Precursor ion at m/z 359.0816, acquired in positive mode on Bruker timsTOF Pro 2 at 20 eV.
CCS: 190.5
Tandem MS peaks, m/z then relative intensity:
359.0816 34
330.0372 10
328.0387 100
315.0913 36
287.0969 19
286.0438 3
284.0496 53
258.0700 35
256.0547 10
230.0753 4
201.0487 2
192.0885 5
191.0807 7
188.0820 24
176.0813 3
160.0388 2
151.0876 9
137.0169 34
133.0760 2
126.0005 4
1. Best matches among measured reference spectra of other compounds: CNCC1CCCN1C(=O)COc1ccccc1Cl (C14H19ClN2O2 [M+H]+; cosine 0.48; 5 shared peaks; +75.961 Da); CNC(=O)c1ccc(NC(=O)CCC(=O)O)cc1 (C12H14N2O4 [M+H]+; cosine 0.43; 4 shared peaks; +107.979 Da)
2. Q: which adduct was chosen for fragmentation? [M+H]+
3. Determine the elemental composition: C16H14N4O4S
4. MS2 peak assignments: 328.0387 C15H10N3O4S+; 315.0913 C15H15N4O2S+; 284.0496 C14H10N3O2S+; 258.0700 C13H12N3OS+; 137.0169 C6H5N2S+
5. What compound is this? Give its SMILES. CNC(=O)c1ccc(NC(=O)Cn2c(-c3cccs3)noc2=O)cc1
